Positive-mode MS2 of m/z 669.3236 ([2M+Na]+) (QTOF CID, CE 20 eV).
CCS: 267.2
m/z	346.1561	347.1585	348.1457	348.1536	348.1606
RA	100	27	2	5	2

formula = C16H25N3O2S
precursor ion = C32H50N6NaO4S2+
